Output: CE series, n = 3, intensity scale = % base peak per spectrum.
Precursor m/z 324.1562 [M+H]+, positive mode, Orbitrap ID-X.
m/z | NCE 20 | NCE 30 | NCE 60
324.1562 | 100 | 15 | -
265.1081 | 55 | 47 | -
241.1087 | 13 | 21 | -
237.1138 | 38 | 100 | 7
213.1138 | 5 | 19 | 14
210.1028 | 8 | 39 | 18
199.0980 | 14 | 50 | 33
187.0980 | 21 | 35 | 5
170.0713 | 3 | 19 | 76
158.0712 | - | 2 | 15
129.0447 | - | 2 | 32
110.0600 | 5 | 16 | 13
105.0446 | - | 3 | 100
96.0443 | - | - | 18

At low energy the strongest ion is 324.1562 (C16H18N7O+), but at high energy 105.0446 (C6H5N2+) outgrows it.
- Which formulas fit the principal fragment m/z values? 241.1087 C13H13N4O+; 213.1138 C12H13N4+; 210.1028 C13H12N3+; 199.0980 C11H11N4+; 187.0980 C10H11N4+; 170.0713 C10H8N3+; 158.0712 C9H8N3+; 105.0446 C6H5N2+
- Which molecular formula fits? C16H17N7O
- In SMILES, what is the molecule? Cc1cc(N2CC(O)(c3cnnn3C)C2)nc(-c2ccccn2)n1
